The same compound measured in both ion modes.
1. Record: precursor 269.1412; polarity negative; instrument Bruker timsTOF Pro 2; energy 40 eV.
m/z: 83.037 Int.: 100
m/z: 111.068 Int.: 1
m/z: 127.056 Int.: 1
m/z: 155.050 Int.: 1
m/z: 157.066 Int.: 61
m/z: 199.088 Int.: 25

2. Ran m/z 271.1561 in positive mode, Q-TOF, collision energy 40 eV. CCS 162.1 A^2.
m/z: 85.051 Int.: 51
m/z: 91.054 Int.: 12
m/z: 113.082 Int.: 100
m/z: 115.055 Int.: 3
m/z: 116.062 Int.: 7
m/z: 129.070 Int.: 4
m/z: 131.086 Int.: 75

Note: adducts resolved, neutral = 270.1485 from 269.1412 as [M-H]-, 270.1488 from 271.1561 as [M+H]+.
Predicted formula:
C15H18N4O
Which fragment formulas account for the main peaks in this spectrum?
from the [M-H]- precursor, 157.066 C11H9O-; 83.037 C2H3N4-
Translate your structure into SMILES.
n1ncn(CC)c1NC(=O)Cc1ccc2c(c1)CCC2
